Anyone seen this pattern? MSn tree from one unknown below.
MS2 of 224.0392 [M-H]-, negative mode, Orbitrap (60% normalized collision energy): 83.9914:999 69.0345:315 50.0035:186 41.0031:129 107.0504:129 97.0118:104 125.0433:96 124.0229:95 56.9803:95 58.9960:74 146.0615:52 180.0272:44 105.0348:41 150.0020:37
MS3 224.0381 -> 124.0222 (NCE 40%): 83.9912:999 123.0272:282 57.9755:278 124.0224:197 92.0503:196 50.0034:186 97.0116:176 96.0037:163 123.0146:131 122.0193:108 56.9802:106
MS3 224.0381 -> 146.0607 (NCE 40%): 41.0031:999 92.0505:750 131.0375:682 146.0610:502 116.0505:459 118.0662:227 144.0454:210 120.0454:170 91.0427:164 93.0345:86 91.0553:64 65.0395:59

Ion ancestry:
C10H10NO3S- -(C4H4O3)-> C6H6NS-
Neutral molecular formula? C10H11NO3S. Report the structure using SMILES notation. O=C(O)CN1C(=O)CCCc2sccc21.
